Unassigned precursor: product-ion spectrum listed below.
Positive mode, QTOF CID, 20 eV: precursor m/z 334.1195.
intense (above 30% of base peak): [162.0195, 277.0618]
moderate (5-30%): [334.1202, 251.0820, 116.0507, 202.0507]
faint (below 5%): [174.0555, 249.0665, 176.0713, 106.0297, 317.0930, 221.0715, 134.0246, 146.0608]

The [M+H]+ assignment implies a neutral mass of 334.1195 - 1.0073 = 333.1122 Da.
Considering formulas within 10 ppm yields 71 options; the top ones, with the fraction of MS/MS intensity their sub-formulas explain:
C12H21ClN5O2P +0.3 ppm, 98%
C12H15N9OS +0.6 ppm, 100%
C10H17FN7O3P +2.3 ppm, 100%
C19H15N3O3 +2.6 ppm, 100%
C9H13F2N9O3 +3.8 ppm, 100%
Coverage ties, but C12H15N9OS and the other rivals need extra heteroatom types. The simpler C19H15N3O3 is right (+2.6 ppm; RDBE 14).
Fragment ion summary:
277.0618 C16H9N2O3+, loss of C3H7N
251.0820 C15H11N2O2+, loss of C4H5NO
202.0507 C11H8NO3+, loss of C8H8N2
162.0195 C8H4NO3+, loss of C11H12N2
116.0507 C8H6N+, loss of C11H10N2O3
Likely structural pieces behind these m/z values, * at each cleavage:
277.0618 *CN(Cc1ccc(*)cc1)C(=O)c1ncoc1-c1ccco1
162.0195 *C(=O)c1ncoc1-c1ccco1
116.0507 *Cc1ccc(C#N)cc1
Assigned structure C=CCN(Cc1ccc(C#N)cc1)C(=O)c1ncoc1-c1ccco1; molecular formula C19H15N3O3.
